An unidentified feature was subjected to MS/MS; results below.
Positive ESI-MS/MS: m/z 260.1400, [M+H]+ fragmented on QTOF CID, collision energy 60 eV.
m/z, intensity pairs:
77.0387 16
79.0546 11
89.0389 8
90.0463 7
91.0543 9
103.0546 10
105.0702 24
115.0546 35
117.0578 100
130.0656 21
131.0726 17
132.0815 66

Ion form [M+H]+; neutral M computed as 260.1400 - 1.0073 = 259.1327.
My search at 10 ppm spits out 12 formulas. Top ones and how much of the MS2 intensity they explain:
C11H18FN3O3 -1.9 ppm, 21%
C14H17N3O2 +2.5 ppm, 93%
C12H22NO3P -3.9 ppm, 18%
C9H18ClN7 +5.8 ppm, 18%
C7H14FN9O +8.4 ppm, 75%
Highest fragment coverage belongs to C14H17N3O2, which deviates by +2.5 ppm and has RDBE 8.
Annotated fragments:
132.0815 C9H10N+, loss of C5H8N2O2
131.0726 C9H9N+, loss of C5H9N2O2
130.0656 C9H8N+, loss of C5H10N2O2
117.0578 C8H7N+, loss of C6H11N2O2
115.0546 C9H7+, loss of C5H11N3O2
105.0702 C8H9+, loss of C6H9N3O2
77.0387 C6H5+, loss of C8H13N3O2; phenyl
These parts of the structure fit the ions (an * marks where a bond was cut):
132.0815 *CN1CCc2ccccc21
131.0726 *CN1CCc2ccccc21
130.0656 *CN1CCc2ccccc21
117.0578 *N1CCc2ccccc21
The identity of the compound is O=C1CN(C(=O)CN2CCc3ccccc32)CCN1, formula C14H17N3O2.
